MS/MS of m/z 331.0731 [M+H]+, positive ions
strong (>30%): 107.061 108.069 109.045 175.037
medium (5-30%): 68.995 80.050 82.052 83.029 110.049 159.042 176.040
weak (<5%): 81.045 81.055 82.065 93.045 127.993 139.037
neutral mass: 330.0650
formula: C14H13F3N2O2S
fragments: 159.042 C8H6F3+; 109.045 C7H6F+; 108.069 C6H8N2+; 107.061 C6H7N2+; 81.045 C4H5N2+; 68.995 CF3+
smiles: c1cc(C(F)(F)F)ccc1CS(=O)(=O)Cc1cnc(C)cn1
instrument: Bruker timsTOF Pro 2
collision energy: 60 eV
ccs: 165.0
